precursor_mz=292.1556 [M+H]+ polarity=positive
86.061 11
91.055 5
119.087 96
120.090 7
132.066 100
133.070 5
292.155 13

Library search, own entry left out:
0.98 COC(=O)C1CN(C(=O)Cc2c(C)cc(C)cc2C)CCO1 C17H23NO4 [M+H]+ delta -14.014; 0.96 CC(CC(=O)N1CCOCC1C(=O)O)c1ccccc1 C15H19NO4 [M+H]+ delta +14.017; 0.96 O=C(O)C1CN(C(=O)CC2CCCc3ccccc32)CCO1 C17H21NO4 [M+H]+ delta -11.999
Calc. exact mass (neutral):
291.1471
Give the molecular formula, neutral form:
C16H21NO4
What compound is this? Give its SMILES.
CC(C)(CC(=O)N1CCOCC1C(=O)O)c1ccccc1
Which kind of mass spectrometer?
Bruker timsTOF Pro 2
Which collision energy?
20 eV
Collision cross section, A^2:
166.1
